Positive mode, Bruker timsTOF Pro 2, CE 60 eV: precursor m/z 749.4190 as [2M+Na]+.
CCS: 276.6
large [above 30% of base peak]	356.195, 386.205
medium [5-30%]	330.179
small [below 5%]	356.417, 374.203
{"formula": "C19H29N3O4", "fragments": "386.205 C19H29N3NaO4+, 356.195 C18H27N3NaO3+, 330.179 C16H25N3NaO3+", "smiles": "CC1Cc2c(C(=O)N(CC3CCOCC3)C3COC3)nn(C)c2C(C)O1"}
